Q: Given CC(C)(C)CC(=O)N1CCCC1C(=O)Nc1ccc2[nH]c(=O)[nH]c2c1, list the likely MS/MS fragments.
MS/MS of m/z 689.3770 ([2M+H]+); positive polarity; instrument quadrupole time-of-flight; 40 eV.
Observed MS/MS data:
[70.066,0.06]
[168.139,0.56]
[196.134,1.00]
[345.193,0.09]
Collision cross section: 260.7
